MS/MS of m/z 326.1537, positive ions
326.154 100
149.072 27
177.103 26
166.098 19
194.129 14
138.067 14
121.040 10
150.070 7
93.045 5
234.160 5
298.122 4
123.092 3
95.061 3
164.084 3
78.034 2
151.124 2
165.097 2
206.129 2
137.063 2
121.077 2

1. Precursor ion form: [M+H]+
2. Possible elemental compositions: C15H23N3O3S (+1.3 ppm), C16H24NO4P (+6.5 ppm), C17H21F2NO3 (-7.8 ppm); 37 CHNOPSFCl formulas within 10 ppm
3. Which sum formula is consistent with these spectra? C15H23N3O3S
4. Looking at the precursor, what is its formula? C15H24N3O3S+
5. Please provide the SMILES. CCN(CC)c1ccc(C(=O)NC2(C)CCS(=O)(=O)C2)cn1
6. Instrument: Bruker timsTOF Pro 2
7. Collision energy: stepped 20/40/60 eV
8. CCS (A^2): 182.0
